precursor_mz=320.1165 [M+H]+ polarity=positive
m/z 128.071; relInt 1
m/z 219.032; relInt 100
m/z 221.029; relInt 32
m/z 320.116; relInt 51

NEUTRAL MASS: 319.1088
CANDIDATE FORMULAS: C9H18ClN9S (-0.7 ppm), C16H18ClN3O2 (+1.5 ppm), C11H23F2NO3S2 (+1.5 ppm), C22H13N3 (-5.4 ppm), C17H21NOS2 (+8.7 ppm); 56 CHNOPSFCl formulas within 10 ppm
FORMULA: C16H18ClN3O2
GROUPS: amide, benzene ring, morpholine, pyrazole, aryl chloride
SMILES: C1(C)COCCN1C(=O)c1cnn(-c2ccc(Cl)cc2)c1C
INSTRUMENT: Bruker timsTOF Pro 2
COLLISION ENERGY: 20 eV
CCS: 178.0
